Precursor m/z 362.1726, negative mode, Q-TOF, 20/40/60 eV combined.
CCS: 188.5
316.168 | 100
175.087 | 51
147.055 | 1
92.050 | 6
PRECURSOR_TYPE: [M+HCOO]-
Chemical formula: C17H23N3O3
What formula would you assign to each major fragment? 316.168 C17H22N3O3-, 175.087 C10H11N2O-, 92.050 C6H6N-
Detected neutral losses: CH2O2 (formic acid from the adduct) to 316.168
Functional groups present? amide, alcohol, tertiary amine, benzene ring, piperidine
Q: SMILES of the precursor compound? O=C(CN1CCCC(O)C1)Nc1cccc(C(=O)NC2CC2)c1
